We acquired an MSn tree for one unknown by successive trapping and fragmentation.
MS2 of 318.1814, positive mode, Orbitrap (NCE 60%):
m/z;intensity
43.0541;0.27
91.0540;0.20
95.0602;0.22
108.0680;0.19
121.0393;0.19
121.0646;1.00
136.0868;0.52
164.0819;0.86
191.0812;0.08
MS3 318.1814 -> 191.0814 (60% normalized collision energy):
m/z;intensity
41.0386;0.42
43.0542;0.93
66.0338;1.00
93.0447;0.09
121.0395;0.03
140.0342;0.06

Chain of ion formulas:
C17H24N3O3+ -(C7H13NO)-> C10H11N2O2+
Precursor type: [M+H]+
What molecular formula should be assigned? C17H23N3O3
Enter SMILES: CC(C)C(=O)Nc1cc(C(=O)N2CCOCC2C2CC2)ccn1
Name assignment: N-[4-(3-cyclopropylmorpholine-4-carbonyl)pyridin-2-yl]-2-methylpropanamide
